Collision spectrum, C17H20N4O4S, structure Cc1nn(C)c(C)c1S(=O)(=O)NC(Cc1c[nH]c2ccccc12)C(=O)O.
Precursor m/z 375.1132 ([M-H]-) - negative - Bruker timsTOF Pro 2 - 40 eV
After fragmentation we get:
[
- 173.039/100 C6H9N2O2S-
- 109.077/98 C6H9N2-
- 188.050/29 C6H10N3O2S-
- 142.066/15 C10H8N-
]
CCS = 186.5
